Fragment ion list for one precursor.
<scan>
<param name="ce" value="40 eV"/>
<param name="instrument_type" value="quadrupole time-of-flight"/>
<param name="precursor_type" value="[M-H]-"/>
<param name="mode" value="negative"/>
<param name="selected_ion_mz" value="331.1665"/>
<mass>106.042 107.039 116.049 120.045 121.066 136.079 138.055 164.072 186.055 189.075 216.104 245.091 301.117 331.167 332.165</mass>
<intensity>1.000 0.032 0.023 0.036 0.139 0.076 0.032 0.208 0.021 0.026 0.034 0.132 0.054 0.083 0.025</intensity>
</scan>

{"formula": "C18H24N2O4", "smiles": "COc1cccc(C(=O)NC2CCC(=O)NC2C2CCCO2)c1C"}
